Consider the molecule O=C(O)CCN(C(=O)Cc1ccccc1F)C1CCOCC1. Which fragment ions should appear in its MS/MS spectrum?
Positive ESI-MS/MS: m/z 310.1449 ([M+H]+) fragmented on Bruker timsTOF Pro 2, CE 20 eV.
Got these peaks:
strong (>30%): 114.0922 174.1133 208.0777 226.0885 292.1359
medium (5-30%): 90.0557 102.0557 109.0456 156.1027 166.0674 168.0829 250.1246 310.1460
weak (<5%): 85.0656
